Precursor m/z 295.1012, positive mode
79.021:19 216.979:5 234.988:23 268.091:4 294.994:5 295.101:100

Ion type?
[M+H-H2O]+
Which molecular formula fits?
C16H16N4OS
Tentative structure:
CSc1ccc(C(O)CNc2ncnc3ncccc23)cc1
MS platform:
Orbitrap ID-X
Energy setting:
NCE 20%
